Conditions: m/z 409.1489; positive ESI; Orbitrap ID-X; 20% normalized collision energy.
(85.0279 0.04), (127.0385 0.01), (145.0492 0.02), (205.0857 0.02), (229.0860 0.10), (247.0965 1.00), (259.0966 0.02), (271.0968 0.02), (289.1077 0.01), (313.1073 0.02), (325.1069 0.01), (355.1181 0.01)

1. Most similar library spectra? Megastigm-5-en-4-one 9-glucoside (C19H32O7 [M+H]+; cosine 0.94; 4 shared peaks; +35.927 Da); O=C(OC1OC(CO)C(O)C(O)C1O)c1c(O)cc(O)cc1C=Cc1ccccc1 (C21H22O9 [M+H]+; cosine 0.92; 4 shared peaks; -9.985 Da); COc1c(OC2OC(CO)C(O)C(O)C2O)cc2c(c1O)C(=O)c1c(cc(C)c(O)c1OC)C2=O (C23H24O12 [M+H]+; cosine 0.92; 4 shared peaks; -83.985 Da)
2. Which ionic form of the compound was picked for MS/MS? [M+H]+
3. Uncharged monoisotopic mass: 408.1420
4. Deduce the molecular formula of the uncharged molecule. C20H24O9
5. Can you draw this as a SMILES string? COc1cc(OC2OC(CO)C(O)C(O)C2O)c2c(O)c(C(C)=O)c(C)cc2c1
6. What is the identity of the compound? Torachrysone 8-O-Glucoside
7. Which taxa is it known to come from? Rheum webbianum, Rheum australe and others
